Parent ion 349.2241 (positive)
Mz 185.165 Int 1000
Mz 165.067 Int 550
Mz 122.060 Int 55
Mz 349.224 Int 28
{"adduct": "[M+H]+", "formula": "C18H28N4O3", "fragments": "185.165 C10H21N2O+, 165.067 C8H9N2O2+, 122.060 C7H8NO+", "smiles": "COc1cccc(CNC(=O)N2CCN(C3CCOCC3)CC2C)n1", "instrument": "Bruker timsTOF Pro 2", "collision_energy": "20 eV", "ccs": "189.4"}
